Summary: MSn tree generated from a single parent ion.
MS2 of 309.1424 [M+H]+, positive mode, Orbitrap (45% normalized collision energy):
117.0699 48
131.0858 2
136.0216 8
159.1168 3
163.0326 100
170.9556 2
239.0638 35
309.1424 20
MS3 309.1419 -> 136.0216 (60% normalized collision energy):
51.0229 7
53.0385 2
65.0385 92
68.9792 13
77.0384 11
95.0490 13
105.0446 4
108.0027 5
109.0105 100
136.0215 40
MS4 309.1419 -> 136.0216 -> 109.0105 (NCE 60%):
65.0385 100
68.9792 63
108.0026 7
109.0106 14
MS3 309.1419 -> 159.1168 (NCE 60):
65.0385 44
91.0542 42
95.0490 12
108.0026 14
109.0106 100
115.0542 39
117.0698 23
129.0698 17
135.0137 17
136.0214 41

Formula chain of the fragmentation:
C19H21N2S+ -(C12H15N)-> C7H6NS+ -(CHN)-> C6H5S+
C19H21N2S+ -(C7H6N2S)-> C12H15+
formula: C19H20N2S
smiles: c1ccc2c(c1)N1CC(C(C)C)C(c3ccccc3)N=C1S2
